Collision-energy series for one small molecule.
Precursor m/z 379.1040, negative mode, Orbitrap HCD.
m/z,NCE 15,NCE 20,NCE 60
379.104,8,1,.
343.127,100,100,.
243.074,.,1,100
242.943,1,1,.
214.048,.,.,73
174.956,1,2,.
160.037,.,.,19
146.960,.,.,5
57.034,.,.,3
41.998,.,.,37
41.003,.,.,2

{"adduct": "[M+Cl]-", "fragments": "343.127 C16H18F3N2O3-, 41.998 CNO-", "formula": "C16H19F3N2O3", "smiles": "CC(C)(C)OC(=O)N1CC(C(=O)Nc2cccc(C(F)(F)F)c2)C1"}
